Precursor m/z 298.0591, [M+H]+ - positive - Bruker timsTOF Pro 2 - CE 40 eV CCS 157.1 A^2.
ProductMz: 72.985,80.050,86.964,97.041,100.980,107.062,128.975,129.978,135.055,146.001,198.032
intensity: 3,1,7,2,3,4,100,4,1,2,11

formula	C12H12ClN3O4
smiles	O=C(NC1COCC1Oc1cn[nH]c1)c1ccoc1Cl
